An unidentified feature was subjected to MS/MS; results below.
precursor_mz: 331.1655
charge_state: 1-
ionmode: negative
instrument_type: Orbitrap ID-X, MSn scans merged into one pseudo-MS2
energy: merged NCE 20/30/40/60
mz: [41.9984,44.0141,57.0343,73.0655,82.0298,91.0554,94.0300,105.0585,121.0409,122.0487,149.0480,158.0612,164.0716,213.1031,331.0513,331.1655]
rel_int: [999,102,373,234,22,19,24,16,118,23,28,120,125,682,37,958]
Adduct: [M-H]-
Formula: C18H24N2O4
Smiles: CC(C)(C)OC(=O)N1CC2CC1C(C(=O)O)N2Cc1ccccc1
